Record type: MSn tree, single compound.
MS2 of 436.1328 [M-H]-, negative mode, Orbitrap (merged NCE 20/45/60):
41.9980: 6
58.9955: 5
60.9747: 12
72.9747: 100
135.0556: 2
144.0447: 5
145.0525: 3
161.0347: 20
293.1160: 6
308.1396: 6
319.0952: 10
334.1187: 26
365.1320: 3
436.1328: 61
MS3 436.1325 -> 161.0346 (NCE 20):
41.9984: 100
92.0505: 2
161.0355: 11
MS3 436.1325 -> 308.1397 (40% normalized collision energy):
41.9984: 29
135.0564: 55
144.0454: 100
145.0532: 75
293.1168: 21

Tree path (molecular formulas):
C23H22N3O4S- -(C15H17NO2S)-> C8H5N2O2-
C23H22N3O4S- -(C5H4O2S)-> C18H18N3O2-
formula	C23H23N3O4S
class	Benzenoids > Benzene and substituted derivatives
name	N-(4-{[2-(5-METHOXY-1H-INDOL-3-YL)ETHYL]CARBAMOYL}PHENYL)-5,6-DIHYDRO-1,4-OXATHIINE-2-CARBOXAMIDE
smiles	COc1ccc2[nH]cc(CCNC(=O)c3ccc(NC(=O)C4=CSCCO4)cc3)c2c1
